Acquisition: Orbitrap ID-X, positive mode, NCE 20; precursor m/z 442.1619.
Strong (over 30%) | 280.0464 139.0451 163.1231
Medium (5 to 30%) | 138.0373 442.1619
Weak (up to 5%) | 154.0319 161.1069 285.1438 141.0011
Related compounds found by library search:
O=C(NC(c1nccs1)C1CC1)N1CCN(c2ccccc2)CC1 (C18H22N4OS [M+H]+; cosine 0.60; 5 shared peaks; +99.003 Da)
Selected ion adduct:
[M+H]+
Mass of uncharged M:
441.1545
Provide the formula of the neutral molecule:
C23H27N3O2S2
Interpreted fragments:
280.0464 C13H14NO2S2+, 163.1231 C10H15N2+, 139.0451 C7H9NS+, 138.0373 C7H8NS+
Assigned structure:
CC(NS(=O)(=O)c1ccccc1)C(c1cccs1)N1CCN(c2ccccc2)CC1
